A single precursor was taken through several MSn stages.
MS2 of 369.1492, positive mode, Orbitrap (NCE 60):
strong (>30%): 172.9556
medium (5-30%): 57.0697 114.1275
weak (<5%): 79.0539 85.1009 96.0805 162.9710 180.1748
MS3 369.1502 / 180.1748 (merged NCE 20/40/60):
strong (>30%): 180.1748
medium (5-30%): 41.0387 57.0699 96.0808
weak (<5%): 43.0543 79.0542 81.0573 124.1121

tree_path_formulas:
C19H27Cl2N2O+, minus C7H5Cl2NO gives C12H22N+
Adduct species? [M+H]+
Which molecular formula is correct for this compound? C19H26Cl2N2O
Compound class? Benzenoids > Benzene and substituted derivatives > Benzoic acids and derivatives
Propose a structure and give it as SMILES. CC(C)(C)CCN1CC2C(CNC(=O)c3cc(Cl)cc(Cl)c3)C2C1
